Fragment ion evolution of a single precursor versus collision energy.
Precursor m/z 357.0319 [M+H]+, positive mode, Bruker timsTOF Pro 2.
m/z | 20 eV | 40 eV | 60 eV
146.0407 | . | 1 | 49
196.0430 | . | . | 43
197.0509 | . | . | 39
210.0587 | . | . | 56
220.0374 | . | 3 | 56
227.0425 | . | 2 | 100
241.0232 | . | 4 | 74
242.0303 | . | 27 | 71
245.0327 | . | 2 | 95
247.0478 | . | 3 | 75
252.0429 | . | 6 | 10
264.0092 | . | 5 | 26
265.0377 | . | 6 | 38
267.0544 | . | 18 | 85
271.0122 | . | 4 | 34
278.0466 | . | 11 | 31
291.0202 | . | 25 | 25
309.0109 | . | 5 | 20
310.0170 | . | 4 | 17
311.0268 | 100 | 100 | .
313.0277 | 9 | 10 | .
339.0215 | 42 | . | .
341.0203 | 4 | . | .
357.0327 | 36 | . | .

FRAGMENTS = 339.0215 C15H7F4N2OS+; 311.0268 C14H7F4N2S+; 310.0170 C14H7F3NO2S+; 309.0109 C14H5F4N2S+; 291.0202 C14H6F3N2S+; 267.0544 C13H7F4N2+; 265.0377 C13H5F4N2+; 264.0092 C13H5F3NS+
FORMULA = C15H8F4N2O2S
SMILES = N#Cc1c(C(F)(F)F)cc(-c2ccc(F)cc2)nc1SCC(=O)O
